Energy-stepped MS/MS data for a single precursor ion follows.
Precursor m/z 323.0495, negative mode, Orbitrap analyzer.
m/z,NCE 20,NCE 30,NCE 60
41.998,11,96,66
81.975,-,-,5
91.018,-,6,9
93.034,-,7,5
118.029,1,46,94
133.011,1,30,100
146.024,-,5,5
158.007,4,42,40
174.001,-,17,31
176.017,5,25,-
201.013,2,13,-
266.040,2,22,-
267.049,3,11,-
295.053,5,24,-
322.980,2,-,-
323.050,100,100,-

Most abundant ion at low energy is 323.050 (C17H11N2O3S-); at high energy it is 133.011 (C8H5S-).
{"adduct": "[M-H]-", "fragments": "295.053 C16H11N2O2S-, 201.013 C10H5N2OS-, 176.017 C9H6NOS-, 174.001 C9H4NOS-, 158.007 C9H4NS-, 133.011 C8H5S-, 118.029 C7H4NO-, 41.998 CNO-", "formula": "C17H12N2O3S", "smiles": "O=C(NN=Cc1ccc2c(c1)OCO2)c1csc2ccccc12", "name": "N'-(1,3-benzodioxol-5-ylmethylene)-1-benzothiophene-3-carbohydrazide"}
